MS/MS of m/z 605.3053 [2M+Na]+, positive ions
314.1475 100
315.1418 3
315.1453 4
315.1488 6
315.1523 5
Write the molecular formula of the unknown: C15H21N3O3. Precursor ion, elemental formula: C30H42N6NaO6+. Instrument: Bruker timsTOF Pro 2. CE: 20 eV. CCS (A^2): 236.0.
